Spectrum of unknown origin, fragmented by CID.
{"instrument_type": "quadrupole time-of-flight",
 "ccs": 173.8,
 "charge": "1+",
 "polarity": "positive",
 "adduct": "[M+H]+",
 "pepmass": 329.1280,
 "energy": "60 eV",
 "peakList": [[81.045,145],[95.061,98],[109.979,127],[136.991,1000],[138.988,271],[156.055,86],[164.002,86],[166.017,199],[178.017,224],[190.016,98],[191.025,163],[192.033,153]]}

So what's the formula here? C16H17ClN6
Structure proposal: c1ccnc(CN(C)C2CCN(c3ncc(C#N)cc3Cl)C2)n1
